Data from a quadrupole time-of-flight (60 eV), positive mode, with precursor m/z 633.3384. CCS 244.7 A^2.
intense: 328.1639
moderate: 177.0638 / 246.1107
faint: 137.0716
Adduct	[2M+Na]+
Formula	C16H23N3O3
Precursor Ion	C32H46N6NaO6+
Fragments	328.1639 C16H23N3NaO3+; 246.1107 C12H17NNaO3+
Smiles	Cc1cnn(CCC(=O)N2CCC(C(=O)O)C3CCCC32)c1
